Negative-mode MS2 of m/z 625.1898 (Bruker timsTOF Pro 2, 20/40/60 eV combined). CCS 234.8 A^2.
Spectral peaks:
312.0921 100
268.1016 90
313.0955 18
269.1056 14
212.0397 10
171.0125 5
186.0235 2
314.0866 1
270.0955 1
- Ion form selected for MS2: [2M-H]-
- What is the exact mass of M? 313.0984
- What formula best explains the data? C14H19NO5S
- Annotated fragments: 312.0921 C14H18NO5S-; 268.1016 C13H18NO3S-; 212.0397 C9H10NO3S-; 171.0125 C7H7O3S-
- What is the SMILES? COc1cccc(S(=O)(=O)N2CC(C(=O)O)CCC2C)c1
